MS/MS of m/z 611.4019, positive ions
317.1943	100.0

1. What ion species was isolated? [2M+Na]+
2. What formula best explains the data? C15H26N4O2
3. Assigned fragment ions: 317.1943 C15H26N4NaO2+
4. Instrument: Bruker timsTOF Pro 2
5. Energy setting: 20 eV
6. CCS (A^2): 262.0
